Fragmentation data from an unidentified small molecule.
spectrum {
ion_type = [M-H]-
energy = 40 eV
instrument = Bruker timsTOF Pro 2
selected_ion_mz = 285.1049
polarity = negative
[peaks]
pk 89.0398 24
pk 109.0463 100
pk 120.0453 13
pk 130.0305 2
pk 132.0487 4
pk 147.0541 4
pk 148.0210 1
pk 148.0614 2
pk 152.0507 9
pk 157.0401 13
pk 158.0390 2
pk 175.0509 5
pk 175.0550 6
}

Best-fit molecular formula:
C16H15FN2O2
Name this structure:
N-[(3-carbamoylphenyl)methyl]-5-fluoro-2-methylbenzamide
Suggested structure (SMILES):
c1(F)ccc(C)c(C(=O)NCc2cccc(C(N)=O)c2)c1
